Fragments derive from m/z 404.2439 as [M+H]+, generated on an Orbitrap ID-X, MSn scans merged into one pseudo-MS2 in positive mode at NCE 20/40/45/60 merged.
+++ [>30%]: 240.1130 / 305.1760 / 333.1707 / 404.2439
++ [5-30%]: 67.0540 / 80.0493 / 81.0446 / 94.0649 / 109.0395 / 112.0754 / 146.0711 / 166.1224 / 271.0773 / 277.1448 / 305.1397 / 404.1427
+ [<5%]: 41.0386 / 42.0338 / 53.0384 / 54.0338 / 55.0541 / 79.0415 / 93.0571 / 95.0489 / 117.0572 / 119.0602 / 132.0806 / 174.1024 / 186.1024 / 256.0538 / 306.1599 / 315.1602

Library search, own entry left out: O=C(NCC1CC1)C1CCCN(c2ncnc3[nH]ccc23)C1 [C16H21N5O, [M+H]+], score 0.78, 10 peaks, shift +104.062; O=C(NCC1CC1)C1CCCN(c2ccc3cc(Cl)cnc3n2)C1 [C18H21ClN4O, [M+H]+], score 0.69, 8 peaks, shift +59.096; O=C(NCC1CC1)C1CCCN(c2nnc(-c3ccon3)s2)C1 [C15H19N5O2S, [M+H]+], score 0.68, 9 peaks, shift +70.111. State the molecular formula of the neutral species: C24H29N5O. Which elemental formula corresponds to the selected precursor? C24H30N5O+. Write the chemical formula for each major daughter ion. 333.1707 C20H21N4O+; 305.1760 C19H21N4+; 277.1448 C17H17N4+; 94.0649 C6H8N+; 67.0540 C5H7+. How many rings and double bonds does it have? 13. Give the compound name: N-(cyclopropylmethyl)-1-[2-(2,4-dimethylphenyl)pyrazolo[1,5-a]pyrazin-4-yl]piperidine-3-carboxamide. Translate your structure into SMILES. n1c(-c2ccc(C)cc2C)cc2c(N3CCCC(C(=O)NCC4CC4)C3)nccn12.
